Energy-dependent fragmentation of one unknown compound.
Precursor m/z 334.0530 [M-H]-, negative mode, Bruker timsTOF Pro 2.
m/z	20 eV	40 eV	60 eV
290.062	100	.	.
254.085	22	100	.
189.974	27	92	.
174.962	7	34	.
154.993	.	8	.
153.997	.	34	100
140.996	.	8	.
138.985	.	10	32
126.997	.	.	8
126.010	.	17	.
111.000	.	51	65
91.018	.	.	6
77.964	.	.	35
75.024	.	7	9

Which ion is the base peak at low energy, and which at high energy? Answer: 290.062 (C12H17ClNO3S-) and 153.997 (C6H4NO2S-), respectively.
- Chemical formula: C13H18ClNO5S
- Resolved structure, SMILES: CC(C)C(C)(O)CNS(=O)(=O)c1ccc(C(=O)O)c(Cl)c1
